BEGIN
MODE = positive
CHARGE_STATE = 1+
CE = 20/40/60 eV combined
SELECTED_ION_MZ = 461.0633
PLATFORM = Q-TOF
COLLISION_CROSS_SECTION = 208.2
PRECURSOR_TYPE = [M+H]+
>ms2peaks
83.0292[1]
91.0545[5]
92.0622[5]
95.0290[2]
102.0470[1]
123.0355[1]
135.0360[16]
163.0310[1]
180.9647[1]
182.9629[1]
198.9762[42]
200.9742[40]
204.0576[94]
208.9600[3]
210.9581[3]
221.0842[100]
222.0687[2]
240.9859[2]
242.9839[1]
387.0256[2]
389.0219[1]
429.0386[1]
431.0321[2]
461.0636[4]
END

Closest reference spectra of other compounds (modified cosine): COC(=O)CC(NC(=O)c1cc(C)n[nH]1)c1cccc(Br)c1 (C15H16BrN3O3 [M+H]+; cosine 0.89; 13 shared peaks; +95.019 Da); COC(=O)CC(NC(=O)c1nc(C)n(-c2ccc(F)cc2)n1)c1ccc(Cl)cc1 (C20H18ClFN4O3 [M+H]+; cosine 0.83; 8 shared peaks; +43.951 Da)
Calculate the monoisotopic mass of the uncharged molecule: 460.0546
Molecular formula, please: C20H18BrFN4O3
Detected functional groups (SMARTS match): ester, amide, methoxy, benzene ring, aryl fluoride, aryl bromide
Structure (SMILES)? COC(=O)CC(NC(=O)c1nc(C)n(-c2ccc(F)cc2)n1)c1ccc(Br)cc1
